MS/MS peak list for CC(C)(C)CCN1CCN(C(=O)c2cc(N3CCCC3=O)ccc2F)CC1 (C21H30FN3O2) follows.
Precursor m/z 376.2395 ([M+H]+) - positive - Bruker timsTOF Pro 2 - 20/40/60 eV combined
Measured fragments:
[122.0409:2.0] <C7H5FN+>
[150.0361:10.1] <C8H5FNO+>
[178.0674:20.0] <C10H9FNO+>
[205.0787:2.3] <C11H10FN2O+>
[206.0624:70.2] <C11H9FNO2+>
[249.1042:9.1] <C13H14FN2O2+>
[275.1202:4.9] <C15H16FN2O2+>
[333.1982:9.4] <C19H26FN2O2+>
[376.2411:100.0] <C21H31FN3O2+>
Collision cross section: 196.4
